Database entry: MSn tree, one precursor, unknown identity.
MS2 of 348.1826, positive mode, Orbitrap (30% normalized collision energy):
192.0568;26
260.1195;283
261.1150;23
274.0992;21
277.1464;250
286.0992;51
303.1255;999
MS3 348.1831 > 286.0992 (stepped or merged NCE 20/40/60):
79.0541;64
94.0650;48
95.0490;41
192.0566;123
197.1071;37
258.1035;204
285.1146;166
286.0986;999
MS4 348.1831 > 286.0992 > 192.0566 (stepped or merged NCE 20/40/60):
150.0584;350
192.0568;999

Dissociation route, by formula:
C17H23FN5O2+ -(C2H10N2)-> C15H13FN3O2+ -(C6H6O)-> C9H7FN3O+
Q: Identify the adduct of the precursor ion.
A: [M+H]+
Q: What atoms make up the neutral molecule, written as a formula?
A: C17H22FN5O2
Q: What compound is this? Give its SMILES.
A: CCNC(=O)N1CCC(Cc2n[nH]c(=O)n2-c2ccccc2F)CC1
